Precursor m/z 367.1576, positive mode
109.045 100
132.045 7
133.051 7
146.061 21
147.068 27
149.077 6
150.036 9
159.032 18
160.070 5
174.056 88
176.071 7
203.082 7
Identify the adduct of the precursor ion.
[M+H]+
Determine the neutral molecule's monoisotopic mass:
366.1492
Possible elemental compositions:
C12H26N6O3S2 (-1.2 ppm), C20H19FN4O2 (+3.1 ppm), C15H25F2N2O4P (-4.6 ppm); 86 CHNOPSFCl formulas within 10 ppm
MolecularFormula:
C20H19FN4O2
Class-specific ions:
109.045 = fluorobenzyl
Candidate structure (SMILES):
COc1cccc(-n2cc(C(=O)N3CC(C)(c4ccccc4F)C3)nn2)c1
MS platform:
Bruker timsTOF Pro 2
Which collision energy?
40 eV
CCS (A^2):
192.2
